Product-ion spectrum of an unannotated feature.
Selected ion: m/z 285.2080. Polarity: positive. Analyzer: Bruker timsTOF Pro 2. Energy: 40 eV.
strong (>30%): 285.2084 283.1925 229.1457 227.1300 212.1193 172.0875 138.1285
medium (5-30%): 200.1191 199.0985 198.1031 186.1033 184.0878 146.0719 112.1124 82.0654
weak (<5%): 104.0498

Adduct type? [M+H]+
Neutral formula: C17H24N4
How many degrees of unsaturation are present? 8
Top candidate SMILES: CC(C)CN1CCC(c2nc(-c3ccccc3)n[nH]2)CC1
